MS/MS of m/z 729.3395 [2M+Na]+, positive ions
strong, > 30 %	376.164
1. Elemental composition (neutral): C20H23N3O3
2. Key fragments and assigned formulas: 376.164 C20H23N3NaO3+
3. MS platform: Bruker timsTOF Pro 2
4. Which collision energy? 40 eV
5. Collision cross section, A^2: 267.8
